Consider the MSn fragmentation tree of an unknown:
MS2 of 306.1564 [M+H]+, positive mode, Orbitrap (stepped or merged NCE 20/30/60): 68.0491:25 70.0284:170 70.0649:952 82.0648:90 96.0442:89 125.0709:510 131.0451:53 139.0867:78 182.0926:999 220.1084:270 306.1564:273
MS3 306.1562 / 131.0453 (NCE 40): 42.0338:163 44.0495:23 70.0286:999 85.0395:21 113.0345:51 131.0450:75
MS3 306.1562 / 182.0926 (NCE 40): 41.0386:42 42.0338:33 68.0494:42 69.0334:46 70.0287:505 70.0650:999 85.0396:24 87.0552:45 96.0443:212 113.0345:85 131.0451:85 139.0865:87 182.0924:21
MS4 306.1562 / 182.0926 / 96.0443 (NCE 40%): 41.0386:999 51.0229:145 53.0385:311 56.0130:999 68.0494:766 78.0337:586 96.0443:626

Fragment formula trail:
C14H20N5O3+, minus C6H8N2O gives C8H12N3O2+, minus C3H6N2O gives C5H6NO+
Q: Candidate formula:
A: C14H19N5O3
Q: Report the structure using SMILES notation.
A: Cc1cc(C)nc(OC2CCN(C(=O)N3CCNC3=O)C2)n1
